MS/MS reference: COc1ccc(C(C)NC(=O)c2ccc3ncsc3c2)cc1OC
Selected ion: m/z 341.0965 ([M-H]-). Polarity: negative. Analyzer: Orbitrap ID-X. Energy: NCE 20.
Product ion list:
134.0065 20
206.0819 4
311.0498 6
341.0967 100
